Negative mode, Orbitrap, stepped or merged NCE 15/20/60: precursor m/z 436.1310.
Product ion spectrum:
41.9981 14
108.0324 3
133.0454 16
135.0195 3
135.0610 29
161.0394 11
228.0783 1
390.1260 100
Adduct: [M+HCOO]-
Formula: C22H18FN3O3
Fragments: 390.1260 C22H17FN3O3-, 135.0610 C9H8F-, 133.0454 C9H6F-, 41.9981 CNO-
Diagnostic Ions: 41.9981 = cyanate
Groups: amide, benzene ring, pyridine, aryl fluoride
Smiles: NC(=O)c1cccc(Oc2ccc(NC(=O)C3CC3c3ccc(F)cc3)cn2)c1
